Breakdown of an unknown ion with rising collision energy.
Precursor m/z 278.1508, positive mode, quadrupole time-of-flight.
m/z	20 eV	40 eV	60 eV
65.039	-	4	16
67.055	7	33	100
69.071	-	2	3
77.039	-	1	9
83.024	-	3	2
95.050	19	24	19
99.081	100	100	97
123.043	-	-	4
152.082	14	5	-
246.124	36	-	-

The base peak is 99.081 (C6H11O+) when the collision energy is low and 67.055 (C5H7+) when it is high.
Question: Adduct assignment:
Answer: [M+H]+
Question: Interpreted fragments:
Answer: 246.124 C13H16N3O2+; 152.082 C7H10N3O+; 99.081 C6H11O+; 95.050 C6H7O+; 67.055 C5H7+; 65.039 C5H5+
Question: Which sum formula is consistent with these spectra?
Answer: C14H19N3O3
Question: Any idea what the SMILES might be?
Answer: CCCc1nc(-c2noc(C3(OC)CCCC3)n2)co1
